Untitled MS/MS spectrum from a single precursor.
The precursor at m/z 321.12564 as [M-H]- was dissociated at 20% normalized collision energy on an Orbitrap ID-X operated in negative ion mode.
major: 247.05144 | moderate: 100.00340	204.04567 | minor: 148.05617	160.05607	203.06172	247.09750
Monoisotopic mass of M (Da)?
322.1329
Anyone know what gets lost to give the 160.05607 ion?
C6H11NO4
Composition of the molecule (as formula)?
C16H19FN2O4
What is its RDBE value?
8
Suggested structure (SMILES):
CC(C)(C)OC(=O)NC(Cc1c[nH]c2ccc(F)cc12)C(=O)O
